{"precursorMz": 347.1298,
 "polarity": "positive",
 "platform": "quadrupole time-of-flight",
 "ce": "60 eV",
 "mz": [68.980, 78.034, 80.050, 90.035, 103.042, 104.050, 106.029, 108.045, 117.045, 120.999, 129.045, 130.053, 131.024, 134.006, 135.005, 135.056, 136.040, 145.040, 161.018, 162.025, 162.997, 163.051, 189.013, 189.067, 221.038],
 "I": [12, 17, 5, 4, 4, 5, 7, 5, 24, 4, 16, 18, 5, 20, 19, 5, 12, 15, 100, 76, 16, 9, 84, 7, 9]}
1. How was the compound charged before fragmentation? [M+H]+
2. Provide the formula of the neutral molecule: C15H18N6O2S
3. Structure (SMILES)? COC(=O)c1cccn2cc(CSc3nnnn3CC(C)C)nc12
